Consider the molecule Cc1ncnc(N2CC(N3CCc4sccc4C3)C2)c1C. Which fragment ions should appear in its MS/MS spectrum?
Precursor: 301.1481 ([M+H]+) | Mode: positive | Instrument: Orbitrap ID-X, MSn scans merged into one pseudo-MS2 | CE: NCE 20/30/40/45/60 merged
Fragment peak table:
**STRONG, >30%** 42.034 [C2H4N+], 123.026 [C7H7S+], 136.087 [C7H10N3+], 152.053 [C8H10NS+], 301.148 [C16H21N4S+]
**MEDIUM, 5-30%** 44.979, 65.038 [C5H5+], 68.049 [C4H6N+], 77.038 [C6H5+], 79.054 [C6H7+], 109.076 [C6H9N2+], 134.071 [C7H8N3+], 162.102 [C9H12N3+], 164.118 [C9H14N3+], 178.068 [C10H12NS+]
**WEAK, <5%** 41.039 [C3H5+], 81.033, 82.065 [C5H8N+], 92.049 [C6H6N+], 95.049
